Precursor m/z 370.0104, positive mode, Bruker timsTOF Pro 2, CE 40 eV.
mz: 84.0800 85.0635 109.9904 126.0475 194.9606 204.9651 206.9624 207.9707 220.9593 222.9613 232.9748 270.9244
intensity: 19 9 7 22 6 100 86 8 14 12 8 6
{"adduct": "[M+H]+", "neutral_mass": "369.0034", "precursor_ion": "C15H17BrNO3S+", "fragments": "204.9651 C10H6Br+; 126.0475 C10H6+; 85.0635 C5H9O+; 84.0800 C5H10N+", "formula": "C15H16BrNO3S", "rdbe": "8", "groups": "sulfonamide, benzene ring, aryl bromide", "smiles": "O=S(=O)(NCC1CCCO1)c1ccc(Br)c2ccccc12", "name": "4-bromo-N-[(oxolan-2-yl)methyl]naphthalene-1-sulfonamide"}
